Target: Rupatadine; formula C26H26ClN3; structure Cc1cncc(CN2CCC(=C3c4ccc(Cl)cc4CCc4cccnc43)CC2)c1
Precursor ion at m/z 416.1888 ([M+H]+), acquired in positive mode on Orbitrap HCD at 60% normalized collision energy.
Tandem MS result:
strong (>30%): 106.0649 [C7H8N+] 108.0806 [C7H10N+] 259.1354 [C19H17N+] 267.0808 [C17H14ClN+]
medium (5-30%): 79.0540 [C6H7+] 80.0493 [C5H6N+] 231.1043 [C17H13N+] 244.1120 [C18H14N+] 245.1199 [C18H15N+] 258.1275 [C19H16N+] 266.0731 [C17H13ClN+] 279.0809 [C18H14ClN+] 280.0889 [C18H15ClN+] 282.1046 [C18H17ClN+] 292.0890 [C19H15ClN+]
weak (<5%): 243.1041 [C18H13N+] 247.1355 [C18H17N+] 252.0574 [C16H11ClN+] 253.0653 [C16H12ClN+] 257.1198 [C19H15N+]
